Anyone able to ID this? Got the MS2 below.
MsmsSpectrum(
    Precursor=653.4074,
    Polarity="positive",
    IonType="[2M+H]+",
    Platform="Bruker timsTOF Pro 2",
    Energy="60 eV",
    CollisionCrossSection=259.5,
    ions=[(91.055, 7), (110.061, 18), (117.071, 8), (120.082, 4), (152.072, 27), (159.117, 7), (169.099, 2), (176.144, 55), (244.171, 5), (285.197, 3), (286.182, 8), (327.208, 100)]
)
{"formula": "C20H26N2O2", "smiles": "Cc1noc(C)c1CCC(=O)N1CC(c2ccccc2)(C(C)C)C1", "name": "3-(3,5-dimethyl-1,2-oxazol-4-yl)-1-[3-phenyl-3-(propan-2-yl)azetidin-1-yl]propan-1-one"}
